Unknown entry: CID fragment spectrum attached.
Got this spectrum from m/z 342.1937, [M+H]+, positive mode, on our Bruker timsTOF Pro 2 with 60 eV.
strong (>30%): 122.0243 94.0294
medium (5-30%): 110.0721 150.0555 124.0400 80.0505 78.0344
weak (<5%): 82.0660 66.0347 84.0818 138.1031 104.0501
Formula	C18H23N5O2
Groups	amide; pyridine; piperidine
Smiles	CCOc1ncccc1C(=O)N1CCC(N(C)c2cccnn2)CC1
